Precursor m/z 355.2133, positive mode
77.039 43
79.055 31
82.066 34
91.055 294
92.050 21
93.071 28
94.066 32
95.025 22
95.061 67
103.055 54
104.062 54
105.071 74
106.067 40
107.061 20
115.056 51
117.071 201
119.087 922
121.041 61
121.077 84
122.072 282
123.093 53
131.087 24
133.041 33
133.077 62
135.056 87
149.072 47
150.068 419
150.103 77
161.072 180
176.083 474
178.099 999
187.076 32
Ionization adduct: [M+H]+
Write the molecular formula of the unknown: C20H26N4O2
Molecular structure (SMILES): Cc1ccccc1C(C)CC(=O)N1CCC(c2nc(C(N)=O)c[nH]2)CC1
Which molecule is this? 2-{1-[3-(2-methylphenyl)butanoyl]piperidin-4-yl}-1H-imidazole-4-carboxamide
Which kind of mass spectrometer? Bruker timsTOF Pro 2
Which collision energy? 60 eV
CCS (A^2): 181.4
